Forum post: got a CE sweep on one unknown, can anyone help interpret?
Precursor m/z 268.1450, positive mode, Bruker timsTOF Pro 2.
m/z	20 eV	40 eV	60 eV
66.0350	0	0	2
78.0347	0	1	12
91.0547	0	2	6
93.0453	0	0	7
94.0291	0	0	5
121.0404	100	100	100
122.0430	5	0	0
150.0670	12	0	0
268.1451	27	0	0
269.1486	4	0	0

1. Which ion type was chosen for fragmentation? [M+H]+
2. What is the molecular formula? C16H17N3O
3. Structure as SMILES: CC1CN(C(=O)Nc2cccnc2)C1c1ccccc1
